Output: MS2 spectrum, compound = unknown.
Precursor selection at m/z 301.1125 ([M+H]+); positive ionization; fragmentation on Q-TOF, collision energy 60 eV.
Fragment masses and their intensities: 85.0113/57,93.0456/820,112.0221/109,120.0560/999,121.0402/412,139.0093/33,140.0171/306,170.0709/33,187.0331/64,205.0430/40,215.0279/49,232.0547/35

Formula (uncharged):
C15H16N4OS
Please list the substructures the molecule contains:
thiophene; imidazole; pyrimidine
What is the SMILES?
Cc1csc2[nH]c(C=Cc3cncn3C(C)C)nc(=O)c12
Name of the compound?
5-methyl-2-{2-[1-(propan-2-yl)-1H-imidazol-5-yl]ethenyl}-1H,4H-thieno[2,3-d]pyrimidin-4-one
